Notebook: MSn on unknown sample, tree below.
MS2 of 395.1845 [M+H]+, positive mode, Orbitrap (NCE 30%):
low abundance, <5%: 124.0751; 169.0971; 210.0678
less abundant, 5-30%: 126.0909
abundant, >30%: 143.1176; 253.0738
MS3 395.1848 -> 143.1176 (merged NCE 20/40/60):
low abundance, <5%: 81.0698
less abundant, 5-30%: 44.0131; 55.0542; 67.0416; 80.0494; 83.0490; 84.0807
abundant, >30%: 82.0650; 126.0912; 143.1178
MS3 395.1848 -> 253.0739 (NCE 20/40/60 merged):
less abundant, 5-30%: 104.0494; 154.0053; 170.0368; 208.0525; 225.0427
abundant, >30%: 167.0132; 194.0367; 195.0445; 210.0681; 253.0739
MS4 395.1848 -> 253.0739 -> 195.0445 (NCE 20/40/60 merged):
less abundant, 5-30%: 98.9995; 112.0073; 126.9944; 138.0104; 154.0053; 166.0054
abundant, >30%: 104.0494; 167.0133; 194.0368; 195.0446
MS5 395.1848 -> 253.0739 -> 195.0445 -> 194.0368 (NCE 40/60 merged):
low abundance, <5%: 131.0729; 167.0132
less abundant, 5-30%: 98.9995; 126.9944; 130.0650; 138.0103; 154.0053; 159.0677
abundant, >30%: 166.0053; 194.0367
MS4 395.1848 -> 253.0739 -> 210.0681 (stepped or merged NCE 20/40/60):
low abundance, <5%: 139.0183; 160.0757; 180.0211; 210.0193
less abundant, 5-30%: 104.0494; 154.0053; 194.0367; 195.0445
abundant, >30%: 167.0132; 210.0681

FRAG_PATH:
C19H28ClN4O3+ -(C12H13ClN2O2)-> C7H15N2O+
C19H28ClN4O3+ -(C7H14N2O)-> C12H14ClN2O2+ -(C2H4NO)-> C10H10ClNO+ -(H)-> C10H9ClNO+
C19H28ClN4O3+ -(C7H14N2O)-> C12H14ClN2O2+ -(CHNO)-> C11H13ClNO+
Formula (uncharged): C19H27ClN4O3
Structure, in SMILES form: COc1ccc(Cl)cc1N1CCC(NC(=O)N2CCC(CC(N)=O)CC2)C1
